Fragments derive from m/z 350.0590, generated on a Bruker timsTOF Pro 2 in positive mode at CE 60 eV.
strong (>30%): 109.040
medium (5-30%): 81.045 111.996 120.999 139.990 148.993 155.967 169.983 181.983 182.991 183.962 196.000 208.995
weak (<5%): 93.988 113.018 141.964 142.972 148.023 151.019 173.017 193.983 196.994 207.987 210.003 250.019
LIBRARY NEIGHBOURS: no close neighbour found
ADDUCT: [M+H]+
CANDIDATE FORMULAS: C13H12ClN7OS (+1.3 ppm), C23H8FNO2 (-6.3 ppm), C10H15F4N3O2S2 (-7.0 ppm); 110 CHNOPSFCl formulas within 10 ppm
FORMULA: C13H12ClN7OS
FRAGMENTS: 183.962 C7H3ClNOS+, 155.967 C6H3ClNS+, 120.999 C6H3NS+, 109.040 C5H5N2O+, 81.045 C4H5N2+
SMILES: c1cc(Sc2nnnn2C)c(NC(=O)c2ccnn2C)cc1Cl
